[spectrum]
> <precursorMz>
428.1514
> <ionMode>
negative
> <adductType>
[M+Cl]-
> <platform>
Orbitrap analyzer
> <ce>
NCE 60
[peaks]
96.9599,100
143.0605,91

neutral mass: 393.1819
candidate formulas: C20H28ClN3O3 (+0.2 ppm), C16H29FN3O5P (-2.3 ppm), C18H27N5O3S (-3.7 ppm), C12H25FN9O3P (+4.6 ppm); 41 CHNOPSFCl formulas within 5 ppm
formula: C20H28ClN3O3
smiles: CC(=O)N1CCN(C(=O)NCCc2ccc(Cl)cc2)CCC12CCOCC2
